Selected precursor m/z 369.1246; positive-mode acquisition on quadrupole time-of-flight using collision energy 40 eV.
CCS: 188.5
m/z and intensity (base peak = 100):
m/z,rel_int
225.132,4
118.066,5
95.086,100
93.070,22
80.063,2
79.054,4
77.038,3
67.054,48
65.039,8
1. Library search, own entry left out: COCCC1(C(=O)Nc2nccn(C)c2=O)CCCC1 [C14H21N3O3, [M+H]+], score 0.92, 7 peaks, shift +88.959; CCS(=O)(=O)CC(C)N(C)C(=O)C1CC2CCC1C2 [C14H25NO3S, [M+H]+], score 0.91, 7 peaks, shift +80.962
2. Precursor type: [M+Na]+
3. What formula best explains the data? C18H22N2O3S
4. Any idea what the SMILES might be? Cc1nc(S(=O)(=O)N(C)C(C2CC2)C2CC2)c(-c2ccccc2)o1
